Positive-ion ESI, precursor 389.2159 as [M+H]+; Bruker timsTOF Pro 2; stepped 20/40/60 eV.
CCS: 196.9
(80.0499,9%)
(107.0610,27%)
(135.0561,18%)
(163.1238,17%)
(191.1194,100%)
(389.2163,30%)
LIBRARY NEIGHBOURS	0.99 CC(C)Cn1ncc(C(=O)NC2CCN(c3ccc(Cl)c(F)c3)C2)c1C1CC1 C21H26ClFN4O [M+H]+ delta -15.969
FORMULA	C21H26F2N4O
FRAGMENTS	191.1194 C11H15N2O+, 135.0561 C7H7N2O+, 80.0499 C5H6N+
SMILES	CC(C)Cn1ncc(C(=O)NC2CCN(c3ccc(F)cc3F)C2)c1C1CC1
